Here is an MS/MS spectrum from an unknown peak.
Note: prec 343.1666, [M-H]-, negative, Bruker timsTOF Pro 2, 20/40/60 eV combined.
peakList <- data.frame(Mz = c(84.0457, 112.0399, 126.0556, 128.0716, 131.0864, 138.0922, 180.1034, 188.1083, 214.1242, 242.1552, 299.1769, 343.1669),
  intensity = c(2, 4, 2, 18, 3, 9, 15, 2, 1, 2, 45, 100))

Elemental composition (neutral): C19H24N2O4. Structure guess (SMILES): CN1C(=O)CCC(C(=O)N2CCCC(C(=O)O)C2)C1c1ccccc1.
